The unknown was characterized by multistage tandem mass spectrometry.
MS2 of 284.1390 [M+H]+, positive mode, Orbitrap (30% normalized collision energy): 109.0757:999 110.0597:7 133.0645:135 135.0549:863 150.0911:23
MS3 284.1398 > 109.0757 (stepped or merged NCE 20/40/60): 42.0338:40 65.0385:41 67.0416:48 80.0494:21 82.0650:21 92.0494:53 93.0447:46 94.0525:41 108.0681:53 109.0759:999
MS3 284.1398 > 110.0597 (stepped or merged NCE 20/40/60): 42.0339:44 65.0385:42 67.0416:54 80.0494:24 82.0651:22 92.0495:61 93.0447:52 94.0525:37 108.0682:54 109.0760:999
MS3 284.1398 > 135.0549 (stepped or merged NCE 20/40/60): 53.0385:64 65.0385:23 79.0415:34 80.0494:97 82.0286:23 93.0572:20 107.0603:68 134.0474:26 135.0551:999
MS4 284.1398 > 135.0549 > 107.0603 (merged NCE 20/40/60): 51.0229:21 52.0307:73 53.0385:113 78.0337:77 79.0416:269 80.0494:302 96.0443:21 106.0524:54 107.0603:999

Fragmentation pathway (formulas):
C16H18N3O2+ -(C10H9NO2)-> C6H9N2+
C16H18N3O2+ -(C9H11NO)-> C7H7N2O+ -(CO)-> C6H7N2+
- Empirical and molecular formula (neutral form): C16H17N3O2
- Suggested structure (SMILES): C1c2ccccc2C(NC(=O)Nc2ccncc2C)C1O
